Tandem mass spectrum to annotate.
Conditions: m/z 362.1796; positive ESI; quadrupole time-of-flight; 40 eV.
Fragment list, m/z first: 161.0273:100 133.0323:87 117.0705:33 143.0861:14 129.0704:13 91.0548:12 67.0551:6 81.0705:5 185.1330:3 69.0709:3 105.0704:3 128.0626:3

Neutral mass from [M+H]+: 362.1796 - 1.0073 = 361.1723 Da.
Within 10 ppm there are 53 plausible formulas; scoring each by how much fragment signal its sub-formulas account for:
C20H25ClFN3 +0.6 ppm, 100%
C15H22F3N5O2 -0.7 ppm, 100%
C18H21F2N5O +2.5 ppm, 100%
C20H27NO3S +3.2 ppm, 100%
C21H20FN5 +5.7 ppm, 100%
Fragment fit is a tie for C20H27NO3S and C21H20FN5. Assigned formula C20H27NO3S (+3.2 ppm, RDBE 8).
Main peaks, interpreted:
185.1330 C14H17+, loss of C6H11NO3S
161.0273 C6H9O3S+, loss of C14H19N
143.0861 C11H11+, loss of C9H17NO3S
133.0323 C5H9O2S+, loss of C15H19NO
129.0704 C10H9+, loss of C10H19NO3S
117.0705 C9H9+, loss of C11H19NO3S
91.0548 C7H7+, loss of C13H21NO3S; benzyl/tropylium
81.0705 C6H9+, loss of C14H19NO3S
67.0551 C5H7+, loss of C15H21NO3S
Here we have 4-{1-phenyl-2-azaspiro[3.5]nonane-2-carbonyl}-1lambda6-thiane-1,1-dione, C20H27NO3S, whose SMILES is O=C(C1CCS(=O)(=O)CC1)N1CC2(CCCCC2)C1c1ccccc1.
Similar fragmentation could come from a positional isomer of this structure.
